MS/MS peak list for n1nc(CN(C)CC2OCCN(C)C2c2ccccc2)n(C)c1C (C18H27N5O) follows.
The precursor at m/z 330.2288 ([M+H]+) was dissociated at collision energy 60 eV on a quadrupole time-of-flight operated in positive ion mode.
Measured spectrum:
strong (>30%): 110.0718 [C5H8N3+] 115.0545 [C9H7+] 117.0706 [C9H9+] 118.0658 [C8H8N+] 146.0969 [C10H12N+]
medium (5-30%): 91.0563 [C7H7+] 134.0988 [C9H12N+]
weak (<5%): 69.0442 86.0614 [C4H8NO+] 99.0686 131.0726 [C9H9N+]
